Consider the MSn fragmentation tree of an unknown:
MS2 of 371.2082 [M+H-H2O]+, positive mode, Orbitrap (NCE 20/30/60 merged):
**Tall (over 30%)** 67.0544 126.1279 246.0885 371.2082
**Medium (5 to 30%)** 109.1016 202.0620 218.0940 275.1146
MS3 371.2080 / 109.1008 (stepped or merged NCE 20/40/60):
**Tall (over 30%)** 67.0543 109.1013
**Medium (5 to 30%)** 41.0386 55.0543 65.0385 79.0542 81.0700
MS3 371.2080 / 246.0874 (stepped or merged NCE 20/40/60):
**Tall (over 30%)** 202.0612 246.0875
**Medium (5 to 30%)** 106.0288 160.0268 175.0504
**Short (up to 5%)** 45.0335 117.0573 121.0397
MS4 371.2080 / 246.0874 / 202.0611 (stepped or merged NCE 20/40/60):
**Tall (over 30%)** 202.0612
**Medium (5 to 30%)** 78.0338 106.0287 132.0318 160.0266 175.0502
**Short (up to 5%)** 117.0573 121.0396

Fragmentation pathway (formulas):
C20H27N4O3+, minus C12H14N4O3 gives C8H13+
C20H27N4O3+, minus C8H15N gives C12H12N3O3+, minus C2H4O gives C10H8N3O2+
FORMULA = C20H28N4O4
SMILES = O=C(NCC1(O)CCCCCC1)Nc1ccc2nc(N3CCOCC3)oc2c1
